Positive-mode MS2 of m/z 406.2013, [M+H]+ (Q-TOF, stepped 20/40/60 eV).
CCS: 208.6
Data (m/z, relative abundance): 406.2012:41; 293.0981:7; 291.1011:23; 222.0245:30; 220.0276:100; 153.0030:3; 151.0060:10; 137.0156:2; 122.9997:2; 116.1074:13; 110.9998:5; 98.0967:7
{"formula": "C20H28ClN5O2", "rdbe": "9", "groups": "amide; tertiary amine; benzene ring; morpholine; aryl chloride", "smiles": "n1(-c2cccc(Cl)c2)nc(C)c(C(=O)NCC(C)(C)N2CC(C)OC(C)C2)n1"}
